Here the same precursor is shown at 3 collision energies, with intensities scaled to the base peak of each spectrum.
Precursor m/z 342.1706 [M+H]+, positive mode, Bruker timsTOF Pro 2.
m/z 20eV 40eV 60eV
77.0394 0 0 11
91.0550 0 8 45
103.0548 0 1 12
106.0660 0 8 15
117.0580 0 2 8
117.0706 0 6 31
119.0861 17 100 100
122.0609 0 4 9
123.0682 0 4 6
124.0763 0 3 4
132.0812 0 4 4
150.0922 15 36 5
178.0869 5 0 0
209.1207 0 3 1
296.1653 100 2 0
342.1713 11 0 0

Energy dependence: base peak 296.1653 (C19H22NO2+) at low CE -> 119.0861 (C9H11+) at high CE.
Fragments	296.1653 C19H22NO2+, 150.0922 C9H12NO+, 119.0861 C9H11+, 117.0706 C9H9+, 106.0660 C7H8N+, 103.0548 C8H7+, 91.0550 C7H7+, 77.0394 C6H5+
Formula	C20H23NO4
Smiles	Cc1ccc(C(C)C(=O)Nc2ccc(C)c(OC(C)C(=O)O)c2)cc1
Name	2-{2-methyl-5-[2-(4-methylphenyl)propanamido]phenoxy}propanoic acid
